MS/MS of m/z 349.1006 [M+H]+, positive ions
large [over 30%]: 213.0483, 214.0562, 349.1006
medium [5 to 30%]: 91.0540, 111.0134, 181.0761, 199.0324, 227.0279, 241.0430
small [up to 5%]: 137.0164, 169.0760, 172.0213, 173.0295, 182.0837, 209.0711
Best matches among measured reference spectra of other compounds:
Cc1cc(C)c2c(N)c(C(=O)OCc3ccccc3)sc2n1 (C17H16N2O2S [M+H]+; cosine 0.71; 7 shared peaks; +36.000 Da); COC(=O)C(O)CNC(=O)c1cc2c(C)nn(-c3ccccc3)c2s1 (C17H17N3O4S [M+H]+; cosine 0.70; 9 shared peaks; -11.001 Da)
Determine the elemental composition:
C20H16N2O2S
What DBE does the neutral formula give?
14
Predicted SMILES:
c1ccc(-n2nc(C)c3cc(C(=O)Oc4ccc(C)cc4)sc32)cc1
Which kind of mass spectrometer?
Orbitrap ID-X
Which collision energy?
merged NCE 20/45/60
